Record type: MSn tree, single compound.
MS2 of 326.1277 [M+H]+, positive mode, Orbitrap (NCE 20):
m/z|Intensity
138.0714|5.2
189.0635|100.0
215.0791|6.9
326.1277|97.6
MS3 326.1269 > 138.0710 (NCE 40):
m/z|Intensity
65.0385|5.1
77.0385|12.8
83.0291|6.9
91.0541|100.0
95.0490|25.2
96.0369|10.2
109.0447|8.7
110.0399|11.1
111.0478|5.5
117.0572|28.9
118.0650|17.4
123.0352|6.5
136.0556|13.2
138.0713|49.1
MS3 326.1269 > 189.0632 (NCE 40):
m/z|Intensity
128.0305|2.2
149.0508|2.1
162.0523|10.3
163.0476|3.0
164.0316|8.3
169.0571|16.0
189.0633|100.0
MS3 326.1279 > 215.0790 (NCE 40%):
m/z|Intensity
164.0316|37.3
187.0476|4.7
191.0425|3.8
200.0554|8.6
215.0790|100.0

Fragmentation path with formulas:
C16H16F4N3+ -(C8H7F3N2)-> C8H9FN+
C16H16F4N3+ -(C8H8FN)-> C8H8F3N2+
C16H16F4N3+ -(C6H6FN)-> C10H10F3N2+
Which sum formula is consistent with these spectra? C16H15F4N3. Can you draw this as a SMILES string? Fc1ccccc1N1CCN(c2cc(C(F)(F)F)ccn2)CC1. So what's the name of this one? 1-(2-fluorophenyl)-4-[4-(trifluoromethyl)pyridin-2-yl]piperazine.
